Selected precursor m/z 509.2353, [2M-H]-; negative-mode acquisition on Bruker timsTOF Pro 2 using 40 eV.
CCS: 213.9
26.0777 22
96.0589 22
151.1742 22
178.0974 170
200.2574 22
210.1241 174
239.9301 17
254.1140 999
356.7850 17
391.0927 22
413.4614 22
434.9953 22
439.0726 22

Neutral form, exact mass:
255.1219
Assigned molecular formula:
C11H17N3O4
The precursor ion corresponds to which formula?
C22H33N6O8-
Contained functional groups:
carboxylic acid, amide, methoxy, pyrazole
Structural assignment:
C(=O)(CCOC)Nc1cnn(C(C)(C)C(=O)O)c1
